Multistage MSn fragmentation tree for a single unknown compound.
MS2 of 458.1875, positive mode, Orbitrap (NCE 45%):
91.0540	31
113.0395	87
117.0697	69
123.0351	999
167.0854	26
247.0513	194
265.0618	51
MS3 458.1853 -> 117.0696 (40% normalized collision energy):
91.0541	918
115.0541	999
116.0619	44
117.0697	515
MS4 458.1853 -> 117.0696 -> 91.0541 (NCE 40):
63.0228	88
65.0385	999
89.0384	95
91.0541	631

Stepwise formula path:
C27H25FN3O3+ -(C18H16FN3O3)-> C9H9+ -(C2H2)-> C7H7+
ADDUCT: [M+H]+
FORMULA: C27H24FN3O3
SMILES: COc1cc(=O)n(-c2ccc(F)cc2)nc1C(=O)NCCC(c1ccccc1)c1ccccc1
